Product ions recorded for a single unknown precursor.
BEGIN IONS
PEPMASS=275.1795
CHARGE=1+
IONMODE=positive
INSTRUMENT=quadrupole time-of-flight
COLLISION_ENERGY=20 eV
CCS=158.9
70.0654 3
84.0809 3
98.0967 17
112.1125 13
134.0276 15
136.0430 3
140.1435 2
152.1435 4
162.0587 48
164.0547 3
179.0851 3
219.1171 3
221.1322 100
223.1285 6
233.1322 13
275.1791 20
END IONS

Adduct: [M+H]+
Formula: C13H26N2O2S
Smiles: CCCN(CC1CC1)S(=O)(=O)N1CCCC(C)C1
